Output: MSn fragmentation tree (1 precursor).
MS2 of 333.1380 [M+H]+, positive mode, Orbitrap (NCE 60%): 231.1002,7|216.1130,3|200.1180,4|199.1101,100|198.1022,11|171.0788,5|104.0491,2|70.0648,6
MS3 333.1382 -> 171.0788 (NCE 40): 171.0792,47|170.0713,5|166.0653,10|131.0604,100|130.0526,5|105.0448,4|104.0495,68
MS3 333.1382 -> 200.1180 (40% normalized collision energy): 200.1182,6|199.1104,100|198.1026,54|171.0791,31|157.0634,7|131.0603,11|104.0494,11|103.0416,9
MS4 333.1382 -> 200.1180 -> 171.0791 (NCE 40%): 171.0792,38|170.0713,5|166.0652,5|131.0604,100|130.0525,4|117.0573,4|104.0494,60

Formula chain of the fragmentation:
C16H21N4O2S+ -(C6H12NO2S)-> C10H9N3+
C16H21N4O2S+ -(C4H7NO2S)-> C12H14N3+ -(C2H5)-> C10H9N3+
Formula: C16H20N4O2S
Smiles: O=S(=O)(c1cccc(-c2nnc3n2CCCC3)c1)N1CCCC1
